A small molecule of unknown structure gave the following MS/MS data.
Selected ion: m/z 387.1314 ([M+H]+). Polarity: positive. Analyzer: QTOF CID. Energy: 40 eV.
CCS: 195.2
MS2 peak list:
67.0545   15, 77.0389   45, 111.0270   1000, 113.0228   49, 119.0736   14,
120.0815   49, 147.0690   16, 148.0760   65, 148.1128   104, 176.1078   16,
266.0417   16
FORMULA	C19H22N4OS2
SMILES	CCc1ccc(NC(=O)C(C)Sc2nncn2CCc2cccs2)cc1
NAME	N-(4-ethylphenyl)-2-({4-[2-(thiophen-2-yl)ethyl]-4H-1,2,4-triazol-3-yl}sulfanyl)propanamide
